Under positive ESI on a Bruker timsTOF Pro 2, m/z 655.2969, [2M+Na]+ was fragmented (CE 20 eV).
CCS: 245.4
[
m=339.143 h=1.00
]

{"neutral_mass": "316.1535", "formula": "C16H20N4O3"}
